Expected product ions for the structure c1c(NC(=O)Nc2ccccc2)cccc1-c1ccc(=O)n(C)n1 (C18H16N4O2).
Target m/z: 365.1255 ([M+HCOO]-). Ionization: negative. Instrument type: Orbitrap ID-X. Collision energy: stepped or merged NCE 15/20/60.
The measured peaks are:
mz,intensity,formula
92.050,27,C6H6N-
200.083,100,C11H10N3O-
319.120,58,C18H15N4O2-
